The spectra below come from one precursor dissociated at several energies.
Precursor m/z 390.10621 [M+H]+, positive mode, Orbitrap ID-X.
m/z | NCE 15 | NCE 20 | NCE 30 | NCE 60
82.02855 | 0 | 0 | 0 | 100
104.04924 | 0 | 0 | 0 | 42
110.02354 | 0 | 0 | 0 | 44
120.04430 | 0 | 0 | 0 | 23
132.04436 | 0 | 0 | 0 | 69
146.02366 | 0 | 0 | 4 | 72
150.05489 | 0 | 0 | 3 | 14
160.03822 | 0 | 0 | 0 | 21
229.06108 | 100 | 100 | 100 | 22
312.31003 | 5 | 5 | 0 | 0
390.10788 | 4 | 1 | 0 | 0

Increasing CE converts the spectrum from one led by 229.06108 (C12H9N2O3+) to one led by 82.02855 (C4H4NO+).
Assign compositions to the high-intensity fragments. 229.06108 C12H9N2O3+, 150.05489 C8H8NO2+, 146.02366 C8H4NO2+, 132.04436 C8H6NO+, 120.04430 C7H6NO+, 110.02354 C5H4NO2+, 104.04924 C7H6N+, 82.02855 C4H4NO+
Top-ranked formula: C19H14F3N3O3
Structure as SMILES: Cc1cc(C(=O)Nc2cccc(C(=O)Nc3cccc(C(F)(F)F)c3)c2)on1
